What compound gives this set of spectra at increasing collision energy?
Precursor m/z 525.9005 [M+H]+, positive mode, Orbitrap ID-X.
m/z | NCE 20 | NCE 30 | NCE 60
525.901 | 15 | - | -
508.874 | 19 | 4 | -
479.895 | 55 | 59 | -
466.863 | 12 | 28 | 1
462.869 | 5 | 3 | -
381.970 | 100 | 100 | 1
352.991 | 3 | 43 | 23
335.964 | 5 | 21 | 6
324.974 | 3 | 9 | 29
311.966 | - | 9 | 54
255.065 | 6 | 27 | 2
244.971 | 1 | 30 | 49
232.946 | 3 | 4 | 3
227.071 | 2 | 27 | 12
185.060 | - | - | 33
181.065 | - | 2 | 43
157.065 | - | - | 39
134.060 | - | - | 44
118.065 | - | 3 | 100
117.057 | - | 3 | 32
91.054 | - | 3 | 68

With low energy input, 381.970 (C15H11IO4+) is the prominent product ion; with high energy input, 118.065 (C8H8N+) is.
FRAGMENTS: 508.874 C15H11I2O4+, 479.895 C14H12I2NO2+, 381.970 C15H11IO4+, 352.991 C14H12INO2+, 335.964 C14H9IO2+, 324.974 C13H10IO2+, 311.966 C12H9IO2+, 255.065 C15H11O4+
FORMULA: C15H13I2NO4
CLASS: Organic acids and derivatives > Carboxylic acids and derivatives > Amino acids, peptides, and analogues
NP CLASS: Amino acids and Peptides / Small peptides / Aminoacids
SMILES: NC(Cc1ccc(Oc2ccc(O)c(I)c2)c(I)c1)C(=O)O
NAME: 3,3'-Diiodo-L-thyronine
